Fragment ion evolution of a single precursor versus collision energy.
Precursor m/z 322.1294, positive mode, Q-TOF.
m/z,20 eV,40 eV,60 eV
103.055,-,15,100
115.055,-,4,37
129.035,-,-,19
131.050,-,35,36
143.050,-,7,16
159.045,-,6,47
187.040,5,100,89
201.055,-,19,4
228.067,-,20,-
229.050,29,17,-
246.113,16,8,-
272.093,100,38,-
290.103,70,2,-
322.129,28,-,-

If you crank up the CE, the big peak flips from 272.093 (C15H14NO4+) to 103.055 (C8H7+).
adduct: [M+H]+
fragments: 290.103 C15H16NO5+, 272.093 C15H14NO4+, 246.113 C14H16NO3+, 229.050 C13H9O4+, 228.067 C13H10NO3+, 201.055 C12H9O3+, 187.040 C11H7O3+, 159.045 C10H7O2+
formula: C16H19NO6
smiles: COCCN1C(=O)CCC(C(=O)O)C1c1cccc2c1OCO2
